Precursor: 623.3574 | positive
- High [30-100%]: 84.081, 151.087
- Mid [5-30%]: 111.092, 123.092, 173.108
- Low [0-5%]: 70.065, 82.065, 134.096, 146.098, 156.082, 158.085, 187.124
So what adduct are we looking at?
[2M+H]+
Which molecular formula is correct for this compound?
C17H21N5O
Key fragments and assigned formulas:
134.096 C9H12N+, 84.081 C5H10N+
Structure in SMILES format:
Cc1ccc2c(c1)CCN2C(=O)c1cn(CC2CCCN2)nn1
MS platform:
Bruker timsTOF Pro 2
Collision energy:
60 eV
CCS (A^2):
244.8
